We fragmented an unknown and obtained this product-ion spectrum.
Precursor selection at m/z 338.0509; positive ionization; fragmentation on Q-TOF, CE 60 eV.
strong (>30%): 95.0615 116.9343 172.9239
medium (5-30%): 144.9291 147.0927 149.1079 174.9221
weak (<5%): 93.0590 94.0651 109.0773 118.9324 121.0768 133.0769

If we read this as [M+H]+, the neutral should be 338.0509 - 1.0073 = 337.0436 Da.
Elemental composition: C14H16BrN3O2, +3.1 ppm, RDBE 8.
Going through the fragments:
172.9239 C5H2BrO2+, loss of C9H15N3
149.1079 C9H13N2+, loss of C5H4BrNO2
147.0927 C9H11N2+, loss of C5H6BrNO2
144.9291 C4H2BrO+, loss of C10H15N3O
133.0769 C8H9N2+, loss of C6H8BrNO2
121.0768 C7H9N2+, loss of C7H8BrNO2
116.9343 C3H2Br+, loss of C11H15N3O2
95.0615 C5H7N2+, loss of C9H10BrNO2
93.0590 C6H7N+, loss of C8H10BrN2O2
Bond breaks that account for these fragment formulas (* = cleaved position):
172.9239 *C(=O)c1ccc(Br)o1
149.1079 *CCCC(C*)c1cc(C)[nH]n1
147.0927 *CCCC(C*)c1cc(C)[nH]n1
144.9291 *c1ccc(Br)o1
The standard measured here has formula C14H16BrN3O2 and structure Cc1cc(C2CCCN(C(=O)c3ccc(Br)o3)C2)n[nH]1.
